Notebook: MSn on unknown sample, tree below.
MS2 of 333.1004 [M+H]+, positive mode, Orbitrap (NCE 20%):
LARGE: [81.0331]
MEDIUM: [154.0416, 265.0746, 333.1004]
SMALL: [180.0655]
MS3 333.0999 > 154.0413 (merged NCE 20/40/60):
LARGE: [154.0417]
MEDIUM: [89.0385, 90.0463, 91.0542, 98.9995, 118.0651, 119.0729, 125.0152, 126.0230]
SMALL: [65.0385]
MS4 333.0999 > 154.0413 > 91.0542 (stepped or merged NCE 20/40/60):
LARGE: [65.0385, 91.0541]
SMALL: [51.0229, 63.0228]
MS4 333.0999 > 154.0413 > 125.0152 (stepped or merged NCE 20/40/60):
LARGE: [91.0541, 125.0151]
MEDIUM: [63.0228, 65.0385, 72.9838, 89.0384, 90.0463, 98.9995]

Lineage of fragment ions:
C17H18ClN2O3+ -(C9H9NO3)-> C8H9ClN+ -(CH2ClN)-> C7H7+
C17H18ClN2O3+ -(C9H9NO3)-> C8H9ClN+ -(CH3N)-> C7H6Cl+
1. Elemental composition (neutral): C17H17ClN2O3
2. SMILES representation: Cc1ccc(N2CC(C(=O)NCc3ccco3)CC2=O)cc1Cl
